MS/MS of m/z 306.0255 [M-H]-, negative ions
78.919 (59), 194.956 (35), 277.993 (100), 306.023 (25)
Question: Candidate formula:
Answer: C13H14BrN3O
Question: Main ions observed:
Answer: 277.993 C11H9BrN3O-, 194.956 C7H4BrN2-, 78.919 Br-
Question: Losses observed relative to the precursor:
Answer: C2H4 (ethylene) to 277.993
Question: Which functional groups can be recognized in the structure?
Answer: amide; benzene ring; imidazole; aryl bromide
Question: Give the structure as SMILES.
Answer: O=C(NCC1CCC1)c1cc(Br)cc2[nH]cnc12
Question: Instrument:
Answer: Bruker timsTOF Pro 2
Question: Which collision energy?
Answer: 40 eV
Question: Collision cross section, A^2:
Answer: 162.2
